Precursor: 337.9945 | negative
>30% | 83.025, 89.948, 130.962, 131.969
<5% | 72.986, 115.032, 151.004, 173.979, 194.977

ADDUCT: [M-H]-
FORMULA: C12H10ClN5OS2
FRAGMENTS: 131.969 C2H2N3S2-
SMILES: CC(=O)Nc1nnc(SCc2nc3cc(Cl)ccc3[nH]2)s1
NAME: N-(5-{[(5-chloro-1H-1,3-benzodiazol-2-yl)methyl]sulfanyl}-1,3,4-thiadiazol-2-yl)acetamide
INSTRUMENT: Bruker timsTOF Pro 2
COLLISION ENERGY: 60 eV
CCS: 176.2
